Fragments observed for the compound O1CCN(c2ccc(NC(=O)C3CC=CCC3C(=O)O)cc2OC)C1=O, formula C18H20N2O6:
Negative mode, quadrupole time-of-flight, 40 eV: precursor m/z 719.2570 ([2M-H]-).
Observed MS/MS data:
[
[151.0406] 29
[207.0767] 8
[315.1332] 6
[341.1125] 3
[359.1265] 100
]
CCS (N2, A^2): 257.7
